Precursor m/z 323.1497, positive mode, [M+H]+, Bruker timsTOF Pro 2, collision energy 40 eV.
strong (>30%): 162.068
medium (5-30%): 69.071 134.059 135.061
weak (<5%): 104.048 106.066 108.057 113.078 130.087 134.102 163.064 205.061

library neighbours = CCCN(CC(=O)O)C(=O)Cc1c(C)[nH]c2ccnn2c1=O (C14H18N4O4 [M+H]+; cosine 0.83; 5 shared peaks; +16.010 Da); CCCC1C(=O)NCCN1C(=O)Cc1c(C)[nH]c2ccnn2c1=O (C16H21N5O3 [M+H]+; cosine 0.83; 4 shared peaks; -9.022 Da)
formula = C18H18N4O2
fragments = 134.059 C8H8NO+; 108.057 C5H6N3+; 106.066 C7H8N+; 104.048 C7H6N+
smiles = Cc1[nH]c2ccnn2c(=O)c1CC(=O)Nc1ccc2c(c1)CCC2
